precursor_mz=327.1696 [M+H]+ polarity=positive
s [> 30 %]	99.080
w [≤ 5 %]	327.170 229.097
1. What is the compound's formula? C19H22N2O3
2. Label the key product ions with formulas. 99.080 C6H11O+
3. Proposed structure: CN(C(=O)c1ccc(OCC2CCOCC2)nc1)c1ccccc1
4. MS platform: Orbitrap ID-X
5. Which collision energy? NCE 15%
